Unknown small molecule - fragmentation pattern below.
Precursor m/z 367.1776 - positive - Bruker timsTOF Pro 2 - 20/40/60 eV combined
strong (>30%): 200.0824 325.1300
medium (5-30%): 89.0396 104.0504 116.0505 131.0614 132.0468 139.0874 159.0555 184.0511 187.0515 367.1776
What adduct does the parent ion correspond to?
[M+H]+
Deduce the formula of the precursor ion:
C20H23N4O3+
Note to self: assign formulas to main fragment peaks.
325.1300 C17H17N4O3+, 200.0824 C11H10N3O+, 187.0515 C10H7N2O2+, 184.0511 C10H6N3O+, 159.0555 C9H7N2O+, 139.0874 C7H11N2O+, 131.0614 C8H7N2+
Propose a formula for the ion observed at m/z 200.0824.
C11H10N3O+
Formula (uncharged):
C20H22N4O3
Structure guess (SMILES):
CCCc1noc2nc(C3CC3)cc(C(=O)N(C)c3ncccc3OC)c12
